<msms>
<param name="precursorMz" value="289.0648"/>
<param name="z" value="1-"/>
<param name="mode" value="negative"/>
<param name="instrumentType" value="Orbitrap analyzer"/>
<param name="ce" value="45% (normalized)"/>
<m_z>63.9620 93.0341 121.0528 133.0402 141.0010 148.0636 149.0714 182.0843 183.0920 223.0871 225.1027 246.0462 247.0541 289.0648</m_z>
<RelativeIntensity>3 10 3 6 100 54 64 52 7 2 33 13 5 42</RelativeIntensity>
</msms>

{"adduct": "[M-H]-", "neutral_losses": "C2H2O (ketene) to 247.0541", "formula": "C14H14N2O3S", "smiles": "c1(NS(=O)(=O)c2ccccc2)ccc(NC(C)=O)cc1"}
